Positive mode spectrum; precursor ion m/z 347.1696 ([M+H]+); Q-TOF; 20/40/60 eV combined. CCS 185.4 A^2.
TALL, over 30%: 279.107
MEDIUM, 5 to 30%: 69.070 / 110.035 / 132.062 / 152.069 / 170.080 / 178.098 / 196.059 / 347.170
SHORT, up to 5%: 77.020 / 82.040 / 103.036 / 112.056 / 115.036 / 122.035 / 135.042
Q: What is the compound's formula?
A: C15H21F3N4O2
Q: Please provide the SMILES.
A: CC(C1CC1)n1cc(NC(=O)N2CCC(O)(C(F)(F)F)CC2)cn1
